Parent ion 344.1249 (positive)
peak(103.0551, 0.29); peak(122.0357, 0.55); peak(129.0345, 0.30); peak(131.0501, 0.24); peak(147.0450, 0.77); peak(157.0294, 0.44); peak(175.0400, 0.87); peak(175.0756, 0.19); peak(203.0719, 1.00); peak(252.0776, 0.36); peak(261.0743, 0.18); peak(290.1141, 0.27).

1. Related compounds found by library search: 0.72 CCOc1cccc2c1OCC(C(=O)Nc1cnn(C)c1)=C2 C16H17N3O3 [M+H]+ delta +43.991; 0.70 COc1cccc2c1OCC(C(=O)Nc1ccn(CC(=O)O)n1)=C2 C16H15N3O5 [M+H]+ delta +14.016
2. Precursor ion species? [M+H]+
3. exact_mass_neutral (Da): 343.1168
4. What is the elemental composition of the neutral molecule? C17H17N3O5
5. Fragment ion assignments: 252.0776 C14H10N3O2+; 203.0719 C12H11O3+; 175.0400 C10H7O3+; 157.0294 C10H5O2+; 147.0450 C9H7O2+; 129.0345 C9H5O+; 122.0357 C5H4N3O+; 103.0551 C8H7+
6. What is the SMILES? C1Oc2c(cccc2OCC)C=C1C(=O)Nc1ccn(CC(=O)O)n1
7. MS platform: Bruker timsTOF Pro 2
8. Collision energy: 40 eV
9. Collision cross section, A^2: 189.6
